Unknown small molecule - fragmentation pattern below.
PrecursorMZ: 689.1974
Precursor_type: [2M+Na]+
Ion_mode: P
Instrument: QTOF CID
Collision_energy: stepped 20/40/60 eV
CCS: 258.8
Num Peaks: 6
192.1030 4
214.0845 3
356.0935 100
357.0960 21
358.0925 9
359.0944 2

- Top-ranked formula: C17H19NO4S
- Structure, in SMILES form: c1(S(=O)(=O)CCNC(=O)c2ccccc2OCC)ccccc1
